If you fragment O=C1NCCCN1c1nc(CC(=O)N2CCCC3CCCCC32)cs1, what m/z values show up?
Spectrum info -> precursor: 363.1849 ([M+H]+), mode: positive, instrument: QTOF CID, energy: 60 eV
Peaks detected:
Small peaks, below 5%: 139.0325 [C6H7N2S+]; 170.0554; 224.0497 | Mid-size peaks, 5-30%: 67.0544 [C5H7+]; 79.0543 [C6H7+]; 84.0450 [C4H6NO+]; 95.0865 [C7H11+]; 96.0558; 113.0171 [C4H5N2S+]; 123.0796 [C8H11O+]; 123.1170 [C9H15+]; 125.0169 [C5H5N2S+]; 140.0286 [C5H6N3S+]; 152.0829; 153.0491 [C7H9N2S+] | Big peaks, above 30% of base peak: 81.0701 [C6H9+]; 124.0875; 140.1443 [C9H18N+]; 168.0598 [C7H10N3S+]; 196.0549 [C8H10N3OS+]
